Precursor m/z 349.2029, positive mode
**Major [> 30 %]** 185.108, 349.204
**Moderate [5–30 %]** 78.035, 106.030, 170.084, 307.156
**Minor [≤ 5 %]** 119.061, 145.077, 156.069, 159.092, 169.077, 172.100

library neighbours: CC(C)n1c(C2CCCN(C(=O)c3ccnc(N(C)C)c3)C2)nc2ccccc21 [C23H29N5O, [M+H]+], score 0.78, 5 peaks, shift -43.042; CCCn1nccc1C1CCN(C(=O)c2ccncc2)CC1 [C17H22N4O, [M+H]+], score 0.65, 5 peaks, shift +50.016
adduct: [M+H]+
formula: C21H24N4O
precursor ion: C21H25N4O+
fragments: 307.156 C18H19N4O+; 185.108 C12H13N2+; 106.030 C6H4NO+
groups: amide, benzene ring, pyridine, piperidine, imidazole
smiles: CC(C)n1c(C2CCCN(C(=O)c3cccnc3)C2)nc2ccccc21
instrument: Bruker timsTOF Pro 2
collision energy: stepped 20/40/60 eV
ccs: 185.8
